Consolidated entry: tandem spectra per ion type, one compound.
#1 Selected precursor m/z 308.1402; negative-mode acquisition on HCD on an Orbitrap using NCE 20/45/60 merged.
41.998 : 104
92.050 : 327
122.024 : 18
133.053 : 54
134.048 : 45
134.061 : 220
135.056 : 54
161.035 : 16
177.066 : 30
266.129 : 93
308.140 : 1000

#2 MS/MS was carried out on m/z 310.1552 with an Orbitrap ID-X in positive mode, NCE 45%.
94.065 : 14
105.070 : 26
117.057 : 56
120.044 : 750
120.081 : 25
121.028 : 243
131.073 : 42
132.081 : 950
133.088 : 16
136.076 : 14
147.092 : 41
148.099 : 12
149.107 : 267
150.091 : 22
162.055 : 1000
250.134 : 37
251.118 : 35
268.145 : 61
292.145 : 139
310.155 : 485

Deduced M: 309.1475 from 308.1402 as [M-H]-, 309.1479 from 310.1552 as [M+H]+.
Question: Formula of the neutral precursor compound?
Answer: C18H19N3O2
Question: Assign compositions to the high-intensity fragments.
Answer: from the [M+H]+ precursor, 292.145 C18H18N3O+, 162.055 C9H8NO2+, 149.107 C9H13N2+, 132.081 C9H10N+, 120.044 C7H6NO+
Question: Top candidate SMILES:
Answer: CC(=O)Nc1ccc(C(=O)NCc2ccc(C3CC3)nc2)cc1
